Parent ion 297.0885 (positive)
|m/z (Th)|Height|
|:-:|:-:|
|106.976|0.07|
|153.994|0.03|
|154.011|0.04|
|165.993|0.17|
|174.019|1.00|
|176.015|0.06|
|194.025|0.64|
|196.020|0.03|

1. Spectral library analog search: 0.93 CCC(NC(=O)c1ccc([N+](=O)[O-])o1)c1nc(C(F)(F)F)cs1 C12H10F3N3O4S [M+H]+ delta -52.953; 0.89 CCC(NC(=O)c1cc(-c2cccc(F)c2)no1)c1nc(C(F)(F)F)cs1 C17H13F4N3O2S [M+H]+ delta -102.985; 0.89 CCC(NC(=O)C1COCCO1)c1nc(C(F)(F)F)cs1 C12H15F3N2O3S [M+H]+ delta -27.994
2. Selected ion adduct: [M+H]+
3. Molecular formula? C11H15F3N2O2S
4. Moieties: amide, methoxy, thiazole, trifluoromethyl
5. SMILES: CCC(NC(=O)C(C)OC)c1nc(C(F)(F)F)cs1
6. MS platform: Bruker timsTOF Pro 2
7. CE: 40 eV
8. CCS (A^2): 158.2
